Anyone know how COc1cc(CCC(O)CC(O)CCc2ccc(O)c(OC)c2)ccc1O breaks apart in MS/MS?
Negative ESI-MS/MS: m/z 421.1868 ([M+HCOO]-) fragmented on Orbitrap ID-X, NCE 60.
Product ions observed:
strong (>30%): 44.9978 135.0447
medium (5-30%): 109.0290 121.0290 122.0368 134.0371 149.0604 162.0682 165.0553
weak (<5%): 136.0530 164.0477 179.0710
